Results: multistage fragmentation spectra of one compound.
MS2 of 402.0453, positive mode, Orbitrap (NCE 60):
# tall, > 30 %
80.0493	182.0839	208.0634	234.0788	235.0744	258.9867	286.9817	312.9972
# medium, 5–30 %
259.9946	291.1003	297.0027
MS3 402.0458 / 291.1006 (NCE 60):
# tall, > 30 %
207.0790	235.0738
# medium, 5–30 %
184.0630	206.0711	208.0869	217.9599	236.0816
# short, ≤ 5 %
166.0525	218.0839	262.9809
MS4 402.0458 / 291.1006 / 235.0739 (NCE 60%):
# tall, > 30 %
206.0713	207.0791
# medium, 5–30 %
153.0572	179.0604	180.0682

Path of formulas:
C18H17BrN3O3+, minus CH4BrO gives C17H13N3O2+, minus C3H4O gives C14H9N3O+
{"adduct": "[M+H]+", "formula": "C18H16BrN3O3", "smiles": "O(C)C(=O)CCC1N=C(c2ccccn2)c2cc(Br)ccc2NC1=O"}
